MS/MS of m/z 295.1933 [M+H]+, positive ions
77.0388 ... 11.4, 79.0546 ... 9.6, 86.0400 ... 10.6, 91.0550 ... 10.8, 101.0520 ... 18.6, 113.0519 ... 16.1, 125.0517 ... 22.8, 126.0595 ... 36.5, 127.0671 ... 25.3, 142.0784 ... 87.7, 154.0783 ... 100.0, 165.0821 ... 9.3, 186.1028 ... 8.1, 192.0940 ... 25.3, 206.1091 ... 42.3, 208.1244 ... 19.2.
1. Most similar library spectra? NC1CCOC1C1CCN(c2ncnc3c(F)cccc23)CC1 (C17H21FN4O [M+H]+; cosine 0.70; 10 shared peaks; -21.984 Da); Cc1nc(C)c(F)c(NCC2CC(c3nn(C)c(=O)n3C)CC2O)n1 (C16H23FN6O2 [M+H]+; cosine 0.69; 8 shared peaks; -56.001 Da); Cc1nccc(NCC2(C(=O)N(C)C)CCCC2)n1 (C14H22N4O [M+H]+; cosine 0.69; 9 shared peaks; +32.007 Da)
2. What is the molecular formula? C15H23FN4O
3. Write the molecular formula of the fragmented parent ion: C15H24FN4O+
4. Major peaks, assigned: 208.1244 C11H15FN3+, 206.1091 C11H13FN3+, 192.0940 C10H11FN3+, 154.0783 C7H9FN3+, 142.0784 C6H9FN3+, 127.0671 C6H8FN2+, 126.0595 C6H7FN2+, 125.0517 C6H6FN2+
5. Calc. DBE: 6
6. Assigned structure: Cc1nc(C)c(F)c(N2CC(CN)C3(CCOCC3)C2)n1
7. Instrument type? Bruker timsTOF Pro 2
8. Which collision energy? 60 eV
9. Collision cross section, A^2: 171.1
